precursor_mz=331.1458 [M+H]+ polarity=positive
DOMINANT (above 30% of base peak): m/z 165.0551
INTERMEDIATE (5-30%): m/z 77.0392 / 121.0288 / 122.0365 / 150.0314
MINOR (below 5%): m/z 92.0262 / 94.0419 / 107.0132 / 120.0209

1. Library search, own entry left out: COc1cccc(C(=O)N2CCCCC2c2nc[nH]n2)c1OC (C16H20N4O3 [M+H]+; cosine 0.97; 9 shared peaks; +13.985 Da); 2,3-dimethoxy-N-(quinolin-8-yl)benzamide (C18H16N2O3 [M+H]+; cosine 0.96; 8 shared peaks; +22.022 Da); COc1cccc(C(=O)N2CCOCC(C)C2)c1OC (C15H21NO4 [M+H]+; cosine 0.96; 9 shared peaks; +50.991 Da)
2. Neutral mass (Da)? 330.1380
3. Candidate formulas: C11H19FN8OS (-0.4 ppm), C10H21ClF2N6O2 (+0.8 ppm), C18H19FN2O3 (+1.7 ppm), C10H23FN4O5S (+3.6 ppm), C13H28ClFN2S2 (+5.7 ppm); 57 CHNOPSFCl formulas within 10 ppm
4. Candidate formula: C18H19FN2O3
5. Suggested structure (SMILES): COc1cccc(C(=O)Nc2ccc(F)cc2NC2CC2)c1OC
6. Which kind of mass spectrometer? Bruker timsTOF Pro 2
7. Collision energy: stepped 20/40/60 eV
8. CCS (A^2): 176.4
